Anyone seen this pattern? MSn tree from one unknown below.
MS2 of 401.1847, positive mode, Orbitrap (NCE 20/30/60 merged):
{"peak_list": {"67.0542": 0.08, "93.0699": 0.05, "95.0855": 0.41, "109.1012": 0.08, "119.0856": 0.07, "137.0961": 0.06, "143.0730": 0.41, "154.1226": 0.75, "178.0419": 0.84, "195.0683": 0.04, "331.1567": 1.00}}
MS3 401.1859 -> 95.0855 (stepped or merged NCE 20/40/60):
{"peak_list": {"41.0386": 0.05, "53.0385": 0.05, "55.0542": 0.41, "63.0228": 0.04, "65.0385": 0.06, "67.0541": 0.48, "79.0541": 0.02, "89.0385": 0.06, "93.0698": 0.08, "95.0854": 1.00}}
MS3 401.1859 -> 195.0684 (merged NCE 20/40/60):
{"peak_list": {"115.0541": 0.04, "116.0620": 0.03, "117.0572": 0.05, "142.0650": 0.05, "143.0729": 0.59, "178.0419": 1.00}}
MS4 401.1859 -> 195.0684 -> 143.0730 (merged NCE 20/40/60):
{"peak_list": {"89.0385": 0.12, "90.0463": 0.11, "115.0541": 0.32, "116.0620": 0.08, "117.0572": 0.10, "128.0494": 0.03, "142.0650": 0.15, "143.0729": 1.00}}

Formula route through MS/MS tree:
C20H26ClN6O+ -(C13H15ClN6O)-> C7H11+
C20H26ClN6O+ -(C10H14N4O)-> C10H12ClN2+ -(ClH3N)-> C10H9N+
Question: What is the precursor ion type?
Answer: [M+H]+
Question: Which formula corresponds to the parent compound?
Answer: C20H25ClN6O
Question: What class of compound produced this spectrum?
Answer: Organoheterocyclic compounds > Indoles and derivatives > Indoles
Question: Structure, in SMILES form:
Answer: O=C(CC1(Cn2cnnn2)CCCCC1)NCCc1c[nH]c2ccc(Cl)cc12
